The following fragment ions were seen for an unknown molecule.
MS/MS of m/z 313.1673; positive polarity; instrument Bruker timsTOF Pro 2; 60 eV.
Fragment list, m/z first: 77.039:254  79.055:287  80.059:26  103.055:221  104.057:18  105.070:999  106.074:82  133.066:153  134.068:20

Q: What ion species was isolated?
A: [M+H]+
Q: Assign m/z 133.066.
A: C9H9O+
Q: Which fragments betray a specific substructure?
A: 77.039 = phenyl
Q: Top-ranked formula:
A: C17H20N4O2
Q: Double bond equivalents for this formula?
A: 10
Q: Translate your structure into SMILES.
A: Cc1cccc(C(=O)NC2CCN(c3cnn(C)c3)C2=O)c1C
